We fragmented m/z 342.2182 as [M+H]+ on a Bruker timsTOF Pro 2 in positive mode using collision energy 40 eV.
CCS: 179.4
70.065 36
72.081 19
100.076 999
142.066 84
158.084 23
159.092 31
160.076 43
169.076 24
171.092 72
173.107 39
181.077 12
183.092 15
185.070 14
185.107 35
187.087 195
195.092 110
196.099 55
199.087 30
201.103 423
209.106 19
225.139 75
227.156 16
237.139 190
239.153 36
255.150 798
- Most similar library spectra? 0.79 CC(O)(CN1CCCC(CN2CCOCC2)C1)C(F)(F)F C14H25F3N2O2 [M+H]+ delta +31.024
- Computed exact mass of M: 341.2103
- Which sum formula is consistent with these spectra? C20H27N3O2
- Precursor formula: C20H28N3O2+
- Formula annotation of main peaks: 255.150 C16H19N2O+; 237.139 C16H17N2+; 225.139 C15H17N2+; 201.103 C12H13N2O+; 195.092 C13H11N2+; 187.087 C11H11N2O+; 142.066 C10H8N+; 100.076 C5H10NO+
- Losses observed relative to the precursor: C4H9NO (morpholine) to 255.150
- Structural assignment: OCc1cc2ccccc2nc1N1CCCC(CN2CCOCC2)C1
